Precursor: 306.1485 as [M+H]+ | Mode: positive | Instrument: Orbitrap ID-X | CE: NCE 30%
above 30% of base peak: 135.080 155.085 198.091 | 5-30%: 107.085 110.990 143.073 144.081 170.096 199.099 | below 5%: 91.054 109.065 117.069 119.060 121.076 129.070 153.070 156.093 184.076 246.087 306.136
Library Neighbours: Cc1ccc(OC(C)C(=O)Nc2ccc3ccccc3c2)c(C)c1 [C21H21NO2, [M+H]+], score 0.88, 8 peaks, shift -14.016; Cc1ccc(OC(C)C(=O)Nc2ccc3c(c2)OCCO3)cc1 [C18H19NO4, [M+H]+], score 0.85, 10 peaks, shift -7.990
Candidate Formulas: C12H20F5NO2 (-0.6 ppm), C12H23N3O4S (+1.0 ppm), C20H19NO2 (-1.2 ppm), C15H20ClN5 (+1.6 ppm), C13H19N7S (-3.4 ppm); 15 CHNOPSFCl formulas within 5 ppm
Formula: C20H19NO2
Fragments: 198.091 C13H12NO+; 144.081 C10H10N+; 135.080 C9H11O+
Smiles: Cc1ccc(OC(C)C(=O)Nc2cccc3ccccc23)cc1
